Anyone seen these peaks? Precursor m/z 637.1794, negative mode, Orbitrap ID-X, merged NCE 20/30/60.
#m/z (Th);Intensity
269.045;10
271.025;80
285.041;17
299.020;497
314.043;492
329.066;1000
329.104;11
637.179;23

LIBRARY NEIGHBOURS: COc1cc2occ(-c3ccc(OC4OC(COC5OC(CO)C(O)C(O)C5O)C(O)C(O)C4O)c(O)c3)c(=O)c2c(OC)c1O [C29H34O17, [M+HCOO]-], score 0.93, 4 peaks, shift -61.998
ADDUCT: [M-H]-
CANDIDATE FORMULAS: C19H41Cl2N10O4PS2 (-0.2 ppm), C32H40Cl2O7S (-0.8 ppm), C22H34N6O14S (+2.0 ppm), C29H34O16 (+3.1 ppm), C16H38F3N8O9PS2 (-4.1 ppm); 528 CHNOPSFCl formulas within 5 ppm
FORMULA: C29H34O16
FRAGMENTS: 329.066 C17H13O7-; 314.043 C16H10O7-; 299.020 C15H7O7-; 271.025 C14H7O6-
NP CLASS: Shikimates and Phenylpropanoids / Flavonoids
SMILES: COc1cc(O)c2c(=O)c(OC3OC(COC4OC(C)C(O)C(O)C4O)C(O)C(O)C3O)c(-c3ccc(OC)c(O)c3)oc2c1
NAME: Ombuoside
MAIN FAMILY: Cucurbitaceae
